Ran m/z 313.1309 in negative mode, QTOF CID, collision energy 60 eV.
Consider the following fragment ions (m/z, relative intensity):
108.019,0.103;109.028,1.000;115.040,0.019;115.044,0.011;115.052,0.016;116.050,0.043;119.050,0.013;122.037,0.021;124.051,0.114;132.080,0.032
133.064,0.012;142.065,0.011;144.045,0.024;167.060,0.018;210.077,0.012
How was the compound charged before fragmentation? [M-H]-. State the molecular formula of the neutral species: C16H18N4O3. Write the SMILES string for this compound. COc1cc(NC(=O)N2CCOC(c3ccccc3)C2)ncn1. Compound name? N-(6-methoxypyrimidin-4-yl)-2-phenylmorpholine-4-carboxamide.
